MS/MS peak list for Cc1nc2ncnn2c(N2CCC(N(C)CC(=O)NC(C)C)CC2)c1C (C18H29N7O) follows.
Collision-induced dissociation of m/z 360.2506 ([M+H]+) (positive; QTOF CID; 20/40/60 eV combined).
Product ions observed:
strong (>30%): 360.2519 [C18H30N7O+] 230.1411 [C12H16N5+] 176.0941 [C8H10N5+]
medium (5-30%): 109.0515 84.0813 [C5H10N+]
CCS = 189.8
